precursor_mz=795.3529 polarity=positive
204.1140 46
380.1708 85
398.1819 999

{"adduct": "[2M+H]+", "formula": "C18H22F3N5O2", "groups": "alcohol, pyridine, trifluoromethyl", "smiles": "C1(c2nnc3n2CCOC3)CC(O)C(CNc2cc(C(F)(F)F)cc(C)n2)C1", "instrument": "Bruker timsTOF Pro 2", "collision_energy": "stepped 20/40/60 eV", "ccs": "270.1"}
